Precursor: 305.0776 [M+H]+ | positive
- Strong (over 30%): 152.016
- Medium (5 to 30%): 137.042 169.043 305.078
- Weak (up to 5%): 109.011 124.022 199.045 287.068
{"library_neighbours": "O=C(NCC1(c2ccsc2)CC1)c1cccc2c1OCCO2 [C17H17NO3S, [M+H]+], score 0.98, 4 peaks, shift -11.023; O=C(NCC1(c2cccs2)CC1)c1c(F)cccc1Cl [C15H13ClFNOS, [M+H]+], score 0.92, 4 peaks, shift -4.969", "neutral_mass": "304.0704", "formula": "C15H16N2OS2", "fragments": "169.043 C7H9N2OS+; 152.016 C7H6NOS+; 137.042 C8H9S+", "smiles": "CSc1ncccc1C(=O)NCC1(c2ccsc2)CC1", "instrument": "Orbitrap ID-X", "collision_energy": "NCE 20"}
